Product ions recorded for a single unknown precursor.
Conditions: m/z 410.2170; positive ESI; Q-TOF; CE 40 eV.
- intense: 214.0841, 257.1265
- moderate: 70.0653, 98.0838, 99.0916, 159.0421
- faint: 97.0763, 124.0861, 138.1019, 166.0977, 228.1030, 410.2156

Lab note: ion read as [M+H]+, so M = 410.2170 - 1.0073 = 409.2097 Da.
Even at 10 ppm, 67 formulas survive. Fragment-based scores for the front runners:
C15H32FN7OS2 +0.8 ppm, 100%
C16H28N9O2P -1.5 ppm, 100%
C20H26F3N5O +1.9 ppm, 100%
C22H27N5O3 -4.1 ppm, 100%
Product-ion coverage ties C20H26F3N5O with C22H27N5O3; formula assigned as C20H26F3N5O (+1.9 ppm, RDBE 9).
So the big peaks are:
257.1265 C13H16F3N2+, loss of C7H11N3O
214.0841 C11H11F3N+, loss of C9H16N4O
159.0421 C8H6F3+, loss of C12H21N5O
99.0916 C5H11N2+, loss of C15H16F3N3O
98.0838 C5H10N2+, loss of C15H17F3N3O
70.0653 C4H8N+, loss of C16H19F3N4O
Fragment-to-structure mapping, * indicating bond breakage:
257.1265 *CN1CCN(Cc2ccc(C(F)(F)F)cc2)CC1
159.0421 *Cc1ccc(C(F)(F)F)cc1
The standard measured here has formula C20H26F3N5O and structure Cc1nn(C)c(C)c1NC(=O)CN1CCN(Cc2ccc(C(F)(F)F)cc2)CC1.
